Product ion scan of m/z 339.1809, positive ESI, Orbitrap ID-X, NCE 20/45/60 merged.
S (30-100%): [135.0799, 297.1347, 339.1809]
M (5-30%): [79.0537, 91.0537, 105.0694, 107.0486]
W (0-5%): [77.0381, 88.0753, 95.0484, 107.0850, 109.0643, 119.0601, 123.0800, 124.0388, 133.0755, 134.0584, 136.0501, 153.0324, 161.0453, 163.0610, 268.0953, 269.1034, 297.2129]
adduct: [M+H]+
formula: C19H22N4O2
groups: aniline nitrogen; benzene ring; pyridine
smiles: n1c(NCc2cccc(OCC)c2)c(=O)n(C(C)C)c2cnccc12
name: 2-{[(3-ETHOXYPHENYL)METHYL]AMINO}-4-(PROPAN-2-YL)-3H,4H-PYRIDO[3,4-B]PYRAZIN-3-ONE
